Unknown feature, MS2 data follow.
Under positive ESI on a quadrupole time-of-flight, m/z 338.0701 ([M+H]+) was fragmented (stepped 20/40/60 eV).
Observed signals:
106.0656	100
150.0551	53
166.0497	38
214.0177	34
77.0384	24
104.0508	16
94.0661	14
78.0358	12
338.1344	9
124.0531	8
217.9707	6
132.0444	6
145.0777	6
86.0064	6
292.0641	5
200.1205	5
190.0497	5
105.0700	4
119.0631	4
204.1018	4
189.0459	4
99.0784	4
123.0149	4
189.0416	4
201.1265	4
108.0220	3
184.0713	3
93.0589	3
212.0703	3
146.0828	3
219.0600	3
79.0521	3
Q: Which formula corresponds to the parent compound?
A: C15H15NO6S
Q: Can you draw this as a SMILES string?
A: O=S(=O)(Nc1cccc(CC(=O)O)c1)c1cc(OC)ccc1O
